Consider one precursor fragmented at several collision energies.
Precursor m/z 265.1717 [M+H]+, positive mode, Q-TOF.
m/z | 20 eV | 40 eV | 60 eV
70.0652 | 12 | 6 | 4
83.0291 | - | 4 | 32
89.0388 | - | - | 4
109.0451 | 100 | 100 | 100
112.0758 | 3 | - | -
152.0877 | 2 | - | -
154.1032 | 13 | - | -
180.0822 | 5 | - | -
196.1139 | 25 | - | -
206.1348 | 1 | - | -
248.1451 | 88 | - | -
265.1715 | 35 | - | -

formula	C15H21FN2O
name	2-(1-aminocyclobutyl)-N-ethyl-N-[(3-fluorophenyl)methyl]acetamide
smiles	CCN(Cc1cccc(F)c1)C(=O)CC1(N)CCC1
